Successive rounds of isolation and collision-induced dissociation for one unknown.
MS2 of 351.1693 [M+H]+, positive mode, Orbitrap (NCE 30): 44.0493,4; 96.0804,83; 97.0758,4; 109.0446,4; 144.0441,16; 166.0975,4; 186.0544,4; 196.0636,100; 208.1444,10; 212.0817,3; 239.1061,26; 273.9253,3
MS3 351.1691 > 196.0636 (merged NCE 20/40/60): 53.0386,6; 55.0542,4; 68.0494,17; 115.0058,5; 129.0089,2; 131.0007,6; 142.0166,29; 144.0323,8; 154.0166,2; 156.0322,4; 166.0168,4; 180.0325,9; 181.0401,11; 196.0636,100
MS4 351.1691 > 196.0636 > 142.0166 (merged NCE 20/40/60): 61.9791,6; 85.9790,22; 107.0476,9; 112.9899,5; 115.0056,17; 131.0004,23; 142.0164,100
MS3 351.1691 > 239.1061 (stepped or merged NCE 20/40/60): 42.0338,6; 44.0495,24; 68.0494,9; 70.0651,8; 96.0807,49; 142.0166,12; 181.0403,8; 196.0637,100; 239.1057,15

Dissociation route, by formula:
C16H24ClN6O+ -(C7H13N3O)-> C9H11ClN3+ -(C4H6)-> C5H5ClN3+
C16H24ClN6O+ -(C5H8N2O)-> C11H16ClN4+
Question: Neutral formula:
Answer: C16H23ClN6O
Question: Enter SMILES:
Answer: CC(C)c1noc(CN2CCC(N(C)c3ncc(Cl)cn3)CC2)n1
